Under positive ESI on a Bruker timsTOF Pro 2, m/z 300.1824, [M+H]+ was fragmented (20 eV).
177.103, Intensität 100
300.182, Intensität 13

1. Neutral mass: 299.1746
2. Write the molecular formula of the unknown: C16H21N5O
3. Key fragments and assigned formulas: 177.103 C10H13N2O+
4. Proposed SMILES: Cc1cc(NCc2ccc(N3CCOCC3)nc2)nc(C)n1
